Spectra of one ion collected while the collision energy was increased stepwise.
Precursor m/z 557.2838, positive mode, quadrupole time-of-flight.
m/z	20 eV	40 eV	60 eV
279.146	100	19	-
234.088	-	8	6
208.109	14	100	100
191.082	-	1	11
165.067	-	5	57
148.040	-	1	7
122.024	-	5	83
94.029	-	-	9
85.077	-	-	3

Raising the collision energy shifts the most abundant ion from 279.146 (C13H19N4O3+) to 208.109 (C10H14N3O2+).
What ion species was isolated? [2M+H]+
Which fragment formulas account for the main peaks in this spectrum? 279.146 C13H19N4O3+, 208.109 C10H14N3O2+, 191.082 C10H11N2O2+, 165.067 C8H9N2O2+, 122.024 C6H4NO2+
Which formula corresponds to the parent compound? C13H18N4O3
Enter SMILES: CCNC(=O)N1CCN(C(=O)c2cc[nH]c(=O)c2)CC1
Putative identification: N-ethyl-4-(2-oxo-1,2-dihydropyridine-4-carbonyl)piperazine-1-carboxamide
